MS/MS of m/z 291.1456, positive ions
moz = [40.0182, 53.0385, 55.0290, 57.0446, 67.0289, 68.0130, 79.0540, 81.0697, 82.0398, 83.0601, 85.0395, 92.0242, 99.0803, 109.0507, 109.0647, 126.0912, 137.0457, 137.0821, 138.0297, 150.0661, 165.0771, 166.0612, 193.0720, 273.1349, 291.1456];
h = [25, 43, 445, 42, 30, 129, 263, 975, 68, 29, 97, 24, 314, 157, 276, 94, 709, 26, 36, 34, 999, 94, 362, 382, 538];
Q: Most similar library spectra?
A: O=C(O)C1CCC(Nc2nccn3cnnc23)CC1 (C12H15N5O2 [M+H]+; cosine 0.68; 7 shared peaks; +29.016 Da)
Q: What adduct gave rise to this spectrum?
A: [M+H]+
Q: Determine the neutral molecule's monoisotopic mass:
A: 290.1379
Q: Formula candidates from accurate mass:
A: C14H18N4O3 (+1.5 ppm), C12H20F2N4S (+2.2 ppm), C14H26O2S2 (+3.1 ppm), C10H22F3N2O2P (+4.2 ppm); 10 CHNOPSFCl formulas within 5 ppm
Q: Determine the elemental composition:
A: C14H18N4O3
Q: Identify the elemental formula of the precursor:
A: C14H19N4O3+
Q: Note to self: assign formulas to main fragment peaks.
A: 165.0771 C7H9N4O+; 137.0457 C5H5N4O+; 81.0697 C6H9+
Q: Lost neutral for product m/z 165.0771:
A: C7H10O2
Q: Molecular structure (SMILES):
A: CCOc1cnc(-c2noc(C3(O)CCCCC3)n2)cn1
Q: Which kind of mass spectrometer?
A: Orbitrap ID-X, MSn scans merged into one pseudo-MS2
Q: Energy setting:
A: stepped or merged NCE 15/20/30/40/60
